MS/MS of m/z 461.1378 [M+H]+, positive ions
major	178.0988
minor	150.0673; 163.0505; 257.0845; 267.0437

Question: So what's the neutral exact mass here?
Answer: 460.1304
Question: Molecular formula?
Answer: C22H24N2O7S
Question: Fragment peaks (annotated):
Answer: 267.0437 C11H11N2O4S+, 257.0845 C12H17O4S+, 178.0988 C11H14O2+, 150.0673 C9H10O2+
Question: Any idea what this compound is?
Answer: Apremilast
Question: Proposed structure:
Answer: CCOc1cc(C(CS(C)(=O)=O)N2C(=O)c3cccc(NC(C)=O)c3C2=O)ccc1OC
Question: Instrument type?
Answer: Orbitrap ID-X
Question: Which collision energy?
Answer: 30% (normalized)
